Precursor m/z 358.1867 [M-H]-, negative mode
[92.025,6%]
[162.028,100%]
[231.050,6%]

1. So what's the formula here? C16H24F3N5O
2. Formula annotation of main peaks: 231.050 C8H6F3N4O-, 162.028 C5H3F3N3-, 92.025 C4H2N3-
3. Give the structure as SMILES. CC1(C)CCCN(C(=O)NCCNc2nccc(C(F)(F)F)n2)CC1
4. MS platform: Bruker timsTOF Pro 2
5. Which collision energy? 40 eV
6. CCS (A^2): 182.5
